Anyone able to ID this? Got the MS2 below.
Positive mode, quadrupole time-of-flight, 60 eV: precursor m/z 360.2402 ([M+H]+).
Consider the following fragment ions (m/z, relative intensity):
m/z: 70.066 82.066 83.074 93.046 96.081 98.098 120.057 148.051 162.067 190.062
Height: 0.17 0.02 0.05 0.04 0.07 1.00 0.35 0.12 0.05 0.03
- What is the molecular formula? C19H29N5O2
- Structure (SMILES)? Cc1oc(-c2cnn(C)c2)nc1C(=O)N(CC(C)C)C1CCN(C)CC1
